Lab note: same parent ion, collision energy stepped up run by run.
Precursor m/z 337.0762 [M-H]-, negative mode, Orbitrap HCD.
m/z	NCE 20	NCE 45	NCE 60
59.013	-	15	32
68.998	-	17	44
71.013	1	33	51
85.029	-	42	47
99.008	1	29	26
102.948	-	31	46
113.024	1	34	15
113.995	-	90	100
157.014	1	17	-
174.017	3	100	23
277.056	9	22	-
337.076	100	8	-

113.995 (C4H2O4-) becomes the base peak at high energy, while 337.076 (C12H17O11-) holds that role at low energy.
Fragments: 277.056 C10H13O9-; 174.017 C6H6O6-; 157.014 C6H5O5-; 113.995 C4H2O4-; 113.024 C5H5O3-; 99.008 C4H3O3-; 85.029 C4H5O2-; 71.013 C3H3O2-
Formula: C12H18O11
Class: Fatty Acyls / Fatty acyl glycosides
Np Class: Carbohydrates / Saccharides / Monosaccharides
Smiles: O=C1OC(C(O)CO)C(O)=C1OC1OC(CO)C(O)C(O)C1O
Name: ascorbyl glucoside
Reported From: Lycium barbarum
